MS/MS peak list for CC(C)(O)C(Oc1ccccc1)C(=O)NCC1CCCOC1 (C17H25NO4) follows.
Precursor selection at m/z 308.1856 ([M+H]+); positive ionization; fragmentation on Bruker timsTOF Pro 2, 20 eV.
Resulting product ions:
(81.0707,3.0%) C6H9+
(95.0496,2.5%) C6H7O+
(97.0654,59.6%) C6H9O+
(107.0496,7.1%) C7H7O+
(116.1074,5.1%) C6H14NO+
(126.0918,12.7%) C7H12NO+
(142.0865,49.8%) C7H12NO2+
(147.0811,2.5%) C10H11O+
(149.0966,100.0%) C10H13O+
(175.0759,18.4%) C11H11O2+
(196.1335,27.4%) C11H18NO2+
(250.1445,7.2%) C14H20NO3+
(290.1753,20.2%) C17H24NO3+
(308.1866,22.9%) C17H26NO4+
CCS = 169.9
